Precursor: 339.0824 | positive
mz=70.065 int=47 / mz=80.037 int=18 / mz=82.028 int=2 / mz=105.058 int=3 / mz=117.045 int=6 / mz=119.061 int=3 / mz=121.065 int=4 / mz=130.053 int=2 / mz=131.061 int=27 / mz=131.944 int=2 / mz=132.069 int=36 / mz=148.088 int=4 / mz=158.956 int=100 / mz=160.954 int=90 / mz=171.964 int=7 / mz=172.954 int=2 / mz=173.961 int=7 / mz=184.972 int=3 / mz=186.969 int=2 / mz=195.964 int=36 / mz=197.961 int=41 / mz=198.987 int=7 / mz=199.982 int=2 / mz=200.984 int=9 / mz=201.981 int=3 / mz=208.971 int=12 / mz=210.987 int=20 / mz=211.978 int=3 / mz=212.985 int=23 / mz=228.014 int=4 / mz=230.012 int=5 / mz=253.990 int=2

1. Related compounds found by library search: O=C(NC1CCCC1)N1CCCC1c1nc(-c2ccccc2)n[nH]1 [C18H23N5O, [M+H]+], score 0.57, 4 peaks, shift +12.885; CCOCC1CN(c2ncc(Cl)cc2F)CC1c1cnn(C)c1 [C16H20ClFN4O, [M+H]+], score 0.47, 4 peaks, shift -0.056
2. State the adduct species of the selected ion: [M+H]+
3. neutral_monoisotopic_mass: 338.0742
4. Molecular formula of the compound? C14H19BrN4O
5. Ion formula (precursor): C14H20BrN4O+
6. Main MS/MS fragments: 158.956 C4H4BrN2+; 132.069 C8H8N2+; 70.065 C4H8N+
7. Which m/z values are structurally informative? 70.065 = pyrrolinium (proline/pyrrolidine immonium)
8. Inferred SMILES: CC(NC(=O)N1CCCC1c1ncc(Br)cn1)C1CC1
9. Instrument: Bruker timsTOF Pro 2
10. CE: 60 eV
11. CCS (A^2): 172.0
